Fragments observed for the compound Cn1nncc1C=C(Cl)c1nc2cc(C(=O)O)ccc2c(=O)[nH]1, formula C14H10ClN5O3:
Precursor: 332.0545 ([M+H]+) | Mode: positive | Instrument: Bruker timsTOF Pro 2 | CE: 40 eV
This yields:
155.061 2
164.035 3
173.036 5
174.019 19
183.056 3
189.030 3
195.056 3
197.072 4
199.050 3
200.034 6
210.043 3
222.067 3
227.046 11
228.052 6
235.038 2
239.046 2
241.061 9
253.049 31
254.056 48
296.079 100
